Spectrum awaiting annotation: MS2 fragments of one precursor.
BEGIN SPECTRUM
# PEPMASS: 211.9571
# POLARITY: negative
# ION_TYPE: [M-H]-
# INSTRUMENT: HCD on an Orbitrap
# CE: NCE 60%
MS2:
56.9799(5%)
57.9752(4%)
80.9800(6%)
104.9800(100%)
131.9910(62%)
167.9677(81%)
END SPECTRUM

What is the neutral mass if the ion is [M-H]-? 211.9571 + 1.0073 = 212.9644 Da.
Elemental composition C8H4ClNO2S (-3.5 ppm, RDBE 7), picked from 4 formulas within 5 ppm.
Fragment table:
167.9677 C7H3ClNS-, loss of carbon dioxide (CO2)
131.9910 C7H2NS-, loss of CHClO2
Pieces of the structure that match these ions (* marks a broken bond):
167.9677 *c1csc2ncc(Cl)cc12
131.9910 *c1cnc2scc(*)c2c1
Annotation: O=C(O)c1csc2ncc(Cl)cc12, C8H4ClNO2S
